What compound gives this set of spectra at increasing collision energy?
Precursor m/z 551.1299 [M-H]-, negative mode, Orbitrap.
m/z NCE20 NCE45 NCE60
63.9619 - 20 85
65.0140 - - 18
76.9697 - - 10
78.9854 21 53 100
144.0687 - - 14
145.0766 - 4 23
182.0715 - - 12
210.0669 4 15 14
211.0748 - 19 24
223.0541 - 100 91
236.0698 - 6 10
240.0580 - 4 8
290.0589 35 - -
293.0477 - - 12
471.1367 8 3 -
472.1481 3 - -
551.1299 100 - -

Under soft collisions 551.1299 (C26H21F2N6O4S-) leads; under hard collisions 78.9854 (CH3O2S-) leads.
Candidate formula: C26H22F2N6O4S
Which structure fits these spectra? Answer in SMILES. c1ccc(F)c(Oc2cc(C)c(-n3ncc(C(=O)c4cc5cc(C)c(NS(C)(=O)=O)cc5[nH]4)c3N)cn2)c1F
